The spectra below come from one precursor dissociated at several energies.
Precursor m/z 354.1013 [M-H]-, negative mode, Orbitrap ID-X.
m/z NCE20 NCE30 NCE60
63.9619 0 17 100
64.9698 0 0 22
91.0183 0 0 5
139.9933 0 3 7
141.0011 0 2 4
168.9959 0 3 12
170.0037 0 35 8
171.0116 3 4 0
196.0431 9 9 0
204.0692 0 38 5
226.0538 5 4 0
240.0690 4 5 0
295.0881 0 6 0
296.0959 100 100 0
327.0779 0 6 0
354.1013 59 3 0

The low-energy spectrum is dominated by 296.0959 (C14H18NO4S-), the high-energy spectrum by 63.9619 (O2S-).
Q: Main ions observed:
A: 296.0959 C14H18NO4S-; 204.0692 C8H14NO3S-; 170.0037 C7H6O3S-; 168.9959 C7H5O3S-; 64.9698 HO2S-; 63.9619 O2S-
Q: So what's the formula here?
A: C16H21NO6S
Q: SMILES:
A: COc1cc(C(=O)O)ccc1S(=O)(=O)N(CC1CCOC1)C1CC1
